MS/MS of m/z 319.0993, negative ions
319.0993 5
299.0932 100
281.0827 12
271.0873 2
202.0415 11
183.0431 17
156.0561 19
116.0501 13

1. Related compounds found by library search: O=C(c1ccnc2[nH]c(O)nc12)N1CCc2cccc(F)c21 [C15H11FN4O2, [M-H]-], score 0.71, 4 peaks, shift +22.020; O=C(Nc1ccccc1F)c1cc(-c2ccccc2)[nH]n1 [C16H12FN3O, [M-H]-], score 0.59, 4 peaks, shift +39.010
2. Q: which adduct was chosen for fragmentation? [M-H]-
3. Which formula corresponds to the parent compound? C18H13FN4O
4. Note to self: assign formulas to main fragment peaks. 299.0932 C18H11N4O-, 281.0827 C18H9N4-, 183.0431 C10H5N3O-, 156.0561 C9H6N3-, 116.0501 C8H6N-
5. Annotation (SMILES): [nH]1ncc(NC(=O)c2cccc(C#N)c2C)c1-c1ccccc1F
6. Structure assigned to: 3-cyano-N-[3-(2-fluorophenyl)-1H-pyrazol-4-yl]-2-methylbenzamide
7. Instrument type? Orbitrap ID-X
8. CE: NCE 30%
